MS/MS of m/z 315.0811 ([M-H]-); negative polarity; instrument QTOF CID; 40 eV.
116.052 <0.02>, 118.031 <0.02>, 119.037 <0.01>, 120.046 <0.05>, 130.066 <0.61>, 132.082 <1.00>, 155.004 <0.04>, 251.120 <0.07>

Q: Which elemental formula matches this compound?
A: C16H16N2O3S
Q: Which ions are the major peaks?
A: 132.082 C9H10N-; 130.066 C9H8N-; 120.046 C7H6NO-
Q: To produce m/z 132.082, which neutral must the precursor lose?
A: C7H5NO3S
Q: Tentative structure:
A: c1cc(C(=O)N2CC(C)c3ccccc32)ccc1S(N)(=O)=O
Q: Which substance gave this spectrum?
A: 4-(3-methyl-2,3-dihydro-1H-indole-1-carbonyl)benzene-1-sulfonamide
